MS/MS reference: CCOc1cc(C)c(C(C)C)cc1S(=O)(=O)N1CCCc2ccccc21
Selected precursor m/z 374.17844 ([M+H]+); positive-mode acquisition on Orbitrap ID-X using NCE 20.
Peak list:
133.08826 100; 132.08049 33; 196.04254 24; 148.07541 14; 374.17853 6; 214.05325 3; 197.06294 2; 147.06753 2
